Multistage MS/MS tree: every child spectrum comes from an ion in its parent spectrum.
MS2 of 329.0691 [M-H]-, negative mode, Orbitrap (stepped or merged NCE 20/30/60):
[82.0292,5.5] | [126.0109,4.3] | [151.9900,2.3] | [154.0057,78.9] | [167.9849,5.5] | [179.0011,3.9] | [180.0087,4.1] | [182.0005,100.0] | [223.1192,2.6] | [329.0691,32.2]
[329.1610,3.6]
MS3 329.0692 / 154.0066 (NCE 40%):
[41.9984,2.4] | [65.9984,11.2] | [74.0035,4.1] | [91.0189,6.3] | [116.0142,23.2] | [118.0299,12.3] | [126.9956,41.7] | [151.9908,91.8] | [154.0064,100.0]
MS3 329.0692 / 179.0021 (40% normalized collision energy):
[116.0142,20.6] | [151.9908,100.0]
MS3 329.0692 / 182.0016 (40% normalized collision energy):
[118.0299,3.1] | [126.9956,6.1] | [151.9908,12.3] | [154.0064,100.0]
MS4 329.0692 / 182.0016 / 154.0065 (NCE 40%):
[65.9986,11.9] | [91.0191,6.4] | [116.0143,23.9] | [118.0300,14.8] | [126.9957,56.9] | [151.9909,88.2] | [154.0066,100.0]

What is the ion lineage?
C17H14ClN2O3-, minus C10H9NO2 gives C7H5ClNO-
C17H14ClN2O3-, minus C9H10O2 gives C8H4ClN2O-
C17H14ClN2O3-, minus C9H9NO gives C8H5ClNO2-, minus CO gives C7H5ClNO-
Formula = C17H15ClN2O3
Smiles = CC(NC(=O)Cn1c(=O)oc2ccc(Cl)cc21)c1ccccc1
